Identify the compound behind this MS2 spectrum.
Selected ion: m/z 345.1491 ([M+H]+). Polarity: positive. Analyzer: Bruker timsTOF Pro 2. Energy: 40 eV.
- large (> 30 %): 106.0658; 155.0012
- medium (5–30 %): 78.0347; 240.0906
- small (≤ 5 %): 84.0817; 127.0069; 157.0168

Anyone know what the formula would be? C18H21ClN4O. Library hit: 3-chloro-5-(piperidine-1-carbonyl)-N-[1-(pyridin-2-yl)ethyl]pyridin-2-amine. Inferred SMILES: CC(Nc1ncc(C(=O)N2CCCCC2)cc1Cl)c1ccccn1.
